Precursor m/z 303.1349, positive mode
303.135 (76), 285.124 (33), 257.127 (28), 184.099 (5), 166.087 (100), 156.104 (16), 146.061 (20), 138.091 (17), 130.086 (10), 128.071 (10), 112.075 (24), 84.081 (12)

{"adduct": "[M+H]+", "neutral_mass": "302.1267", "candidate_formulas": "C15H23ClO4 (-2.9 ppm), C16H18N2O4 (+3.2 ppm), C14H23FN2S2 (-3.5 ppm), C16H21ClF2O (+9.0 ppm), C9H23FN4O2S2 (+9.9 ppm); 40 CHNOPSFCl formulas within 10 ppm", "formula": "C16H18N2O4", "smiles": "CC(Oc1cccc(C#N)c1)C(=O)N1CCCC(C(=O)O)C1", "instrument": "Bruker timsTOF Pro 2", "collision_energy": "20 eV", "ccs": "167.1"}
